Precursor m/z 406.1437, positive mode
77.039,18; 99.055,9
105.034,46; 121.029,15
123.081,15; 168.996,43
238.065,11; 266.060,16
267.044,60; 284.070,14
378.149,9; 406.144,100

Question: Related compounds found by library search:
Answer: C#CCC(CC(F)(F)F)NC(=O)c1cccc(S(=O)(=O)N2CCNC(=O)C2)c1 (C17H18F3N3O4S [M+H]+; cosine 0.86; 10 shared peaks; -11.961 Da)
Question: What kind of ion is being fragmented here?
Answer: [M+H]+
Question: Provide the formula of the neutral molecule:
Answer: C19H23N3O5S
Question: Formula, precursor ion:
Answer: C19H24N3O5S+
Question: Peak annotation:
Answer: 168.996 C7H5O3S+, 105.034 C7H5O+, 77.039 C6H5+
Question: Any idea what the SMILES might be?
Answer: C#CC(NC(=O)c1cccc(S(=O)(=O)N2CCNC(=O)C2)c1)C1CCOCC1
Question: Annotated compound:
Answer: N-[1-(oxan-4-yl)prop-2-yn-1-yl]-3-[(3-oxopiperazin-1-yl)sulfonyl]benzamide
Question: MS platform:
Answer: Bruker timsTOF Pro 2
Question: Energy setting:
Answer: stepped 20/40/60 eV
Question: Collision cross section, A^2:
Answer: 193.2
